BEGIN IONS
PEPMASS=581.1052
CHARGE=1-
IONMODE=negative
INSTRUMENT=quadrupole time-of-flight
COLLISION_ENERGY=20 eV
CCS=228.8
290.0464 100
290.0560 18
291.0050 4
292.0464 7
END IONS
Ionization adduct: [2M-H]-
What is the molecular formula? C14H13NO4S
